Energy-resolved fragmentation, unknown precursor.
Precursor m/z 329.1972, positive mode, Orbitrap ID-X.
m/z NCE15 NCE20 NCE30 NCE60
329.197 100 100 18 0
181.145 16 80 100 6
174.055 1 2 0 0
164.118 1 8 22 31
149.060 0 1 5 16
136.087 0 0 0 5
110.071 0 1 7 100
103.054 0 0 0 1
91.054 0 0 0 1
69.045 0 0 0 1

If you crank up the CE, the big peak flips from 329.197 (C18H25N4O2+) to 110.071 (C5H8N3+).
1. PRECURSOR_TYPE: [M+H]+
2. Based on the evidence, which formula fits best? C18H24N4O2
3. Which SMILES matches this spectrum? C1CN(c2nccn2C)CCC1NC(=O)c1cc(CC)ccc1O
